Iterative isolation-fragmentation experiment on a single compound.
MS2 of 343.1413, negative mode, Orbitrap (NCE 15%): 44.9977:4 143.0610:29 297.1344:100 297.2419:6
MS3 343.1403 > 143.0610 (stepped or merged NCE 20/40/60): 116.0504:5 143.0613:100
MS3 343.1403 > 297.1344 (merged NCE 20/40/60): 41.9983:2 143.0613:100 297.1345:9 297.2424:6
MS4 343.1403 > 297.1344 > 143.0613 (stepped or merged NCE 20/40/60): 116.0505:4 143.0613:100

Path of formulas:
C17H19N4O4- -(C8H12N2O4)-> C9H7N2-
C17H19N4O4- -(CH2O2)-> C16H17N4O2- -(C7H10N2O2)-> C9H7N2-
{"adduct": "[M+HCOO]-", "formula": "C16H18N4O2", "class": "Amino acids, peptides, and analogues", "smiles": "C(NC(=O)Nc1ccc2cnccc2c1)C(=O)N1CCCC1"}
